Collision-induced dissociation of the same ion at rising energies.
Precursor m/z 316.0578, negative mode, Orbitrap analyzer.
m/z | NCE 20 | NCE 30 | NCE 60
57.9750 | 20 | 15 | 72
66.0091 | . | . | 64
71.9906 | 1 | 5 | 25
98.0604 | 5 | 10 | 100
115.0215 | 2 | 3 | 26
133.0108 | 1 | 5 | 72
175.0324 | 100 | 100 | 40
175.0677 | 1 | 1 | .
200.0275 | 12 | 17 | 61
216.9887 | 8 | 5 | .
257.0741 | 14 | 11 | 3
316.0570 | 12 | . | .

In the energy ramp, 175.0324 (C9H7N2S-) starts as the base peak and 98.0604 (C5H8NO-) ends as it.
Adduct: [M-H]-
Formula: C15H15N3OS2
Smiles: O=C(NC(=S)Nc1nc(-c2ccccc2)cs1)C1CCC1
Name: N-[(4-phenyl-1,3-thiazol-2-yl)carbamothioyl]cyclobutanecarboxamide
